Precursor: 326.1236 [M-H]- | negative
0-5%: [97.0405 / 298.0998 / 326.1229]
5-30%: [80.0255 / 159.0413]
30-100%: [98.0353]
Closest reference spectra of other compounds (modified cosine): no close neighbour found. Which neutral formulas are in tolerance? C14H16F3N5O (+0.6 ppm), C16H22FNO3S (+1.3 ppm), C13H23F2NO4S (-2.2 ppm), C17H15F2N5 (+4.0 ppm), C14H22ClN5S (+7.4 ppm); 43 CHNOPSFCl formulas within 10 ppm. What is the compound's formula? C14H16F3N5O. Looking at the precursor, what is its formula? C14H15F3N5O-. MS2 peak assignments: 159.0413 C8H6F3-. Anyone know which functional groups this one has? amide, benzene ring, trifluoromethyl. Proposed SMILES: CC(C)(Cc1ccc(C(F)(F)F)cc1)NC(=O)Cn1cnnn1. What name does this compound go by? N-{2-methyl-1-[4-(trifluoromethyl)phenyl]propan-2-yl}-2-(1H-1,2,3,4-tetrazol-1-yl)acetamide. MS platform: Bruker timsTOF Pro 2. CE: stepped 20/40/60 eV. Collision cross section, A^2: 191.6.
